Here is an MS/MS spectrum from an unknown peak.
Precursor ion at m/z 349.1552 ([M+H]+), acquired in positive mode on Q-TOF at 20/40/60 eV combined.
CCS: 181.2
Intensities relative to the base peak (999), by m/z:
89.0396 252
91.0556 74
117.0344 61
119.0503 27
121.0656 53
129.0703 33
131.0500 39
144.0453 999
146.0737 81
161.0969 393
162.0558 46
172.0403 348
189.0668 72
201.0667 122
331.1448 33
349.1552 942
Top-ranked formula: C21H20N2O3. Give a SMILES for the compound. COc1cccc(C2CCCN2C(=O)c2cc3ccccc3c(=O)[nH]2)c1.
